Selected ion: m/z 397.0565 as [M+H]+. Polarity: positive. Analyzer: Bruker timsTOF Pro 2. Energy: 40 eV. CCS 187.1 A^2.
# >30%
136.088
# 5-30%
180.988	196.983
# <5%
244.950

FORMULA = C16H17ClN4O2S2
NAME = 5-chloro-2-methyl-N-{2-methyl-5H,6H,7H,8H-[1,2,4]triazolo[1,5-a]pyridin-8-yl}-1-benzothiophene-3-sulfonamide
SMILES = Cc1nc2n(n1)CCCC2NS(=O)(=O)c1c(C)sc2ccc(Cl)cc12
